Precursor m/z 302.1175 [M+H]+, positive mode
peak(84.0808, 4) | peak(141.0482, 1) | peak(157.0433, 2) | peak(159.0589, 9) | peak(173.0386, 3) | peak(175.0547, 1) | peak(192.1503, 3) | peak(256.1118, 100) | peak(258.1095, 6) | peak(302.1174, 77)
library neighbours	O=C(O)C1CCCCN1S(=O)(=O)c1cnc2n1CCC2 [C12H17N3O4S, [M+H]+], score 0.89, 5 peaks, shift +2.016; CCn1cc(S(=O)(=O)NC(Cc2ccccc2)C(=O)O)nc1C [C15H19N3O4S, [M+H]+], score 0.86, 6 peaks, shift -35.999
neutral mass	301.1096
candidate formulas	C12H17ClFN5O (-1.1 ppm), C12H19N3O4S (+2.0 ppm), C13H15N7S (-2.5 ppm), C10H21F2N3OS2 (+2.7 ppm), C9H21Cl2N5O2 (+9.9 ppm); 42 CHNOPSFCl formulas within 10 ppm
formula	C12H19N3O4S
fragments	256.1118 C11H18N3O2S+, 84.0808 C5H10N+
neutral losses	CH2O2 (formic acid (or H2O + CO)) to 256.1118
groups	carboxylic acid; sulfonamide; pyrrolidine; imidazole
smiles	CC(C)c1nc(S(=O)(=O)N2C(C)CCC2C(=O)O)c[nH]1
instrument	Bruker timsTOF Pro 2
collision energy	20 eV
ccs	163.7
